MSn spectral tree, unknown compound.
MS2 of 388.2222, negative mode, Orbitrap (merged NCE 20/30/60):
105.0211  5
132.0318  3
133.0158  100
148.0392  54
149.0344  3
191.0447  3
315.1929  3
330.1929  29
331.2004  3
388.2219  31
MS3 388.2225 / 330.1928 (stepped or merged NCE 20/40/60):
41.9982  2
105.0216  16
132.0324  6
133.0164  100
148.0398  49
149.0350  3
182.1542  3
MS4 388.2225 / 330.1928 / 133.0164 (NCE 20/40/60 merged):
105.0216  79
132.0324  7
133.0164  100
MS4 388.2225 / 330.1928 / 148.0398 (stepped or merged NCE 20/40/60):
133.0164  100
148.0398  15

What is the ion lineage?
C21H30N3O4-, minus C2H4NO gives C19H26N2O3-, minus C11H20NO gives C8H6NO2-
Question: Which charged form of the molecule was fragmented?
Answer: [M-H]-
Question: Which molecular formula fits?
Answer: C21H31N3O4
Question: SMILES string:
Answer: COc1cc(C=NNC(=O)C2CCC(C(C)(C)C)CC2)ccc1OCC(N)=O
